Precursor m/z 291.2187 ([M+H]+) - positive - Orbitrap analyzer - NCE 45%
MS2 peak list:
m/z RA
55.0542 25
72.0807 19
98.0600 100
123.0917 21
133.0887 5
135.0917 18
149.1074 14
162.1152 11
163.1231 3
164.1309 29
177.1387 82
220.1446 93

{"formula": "C16H26N4O", "smiles": "CN(C)c1ccc(C(C)(C)CNC(=O)N2CCCC2)cn1"}
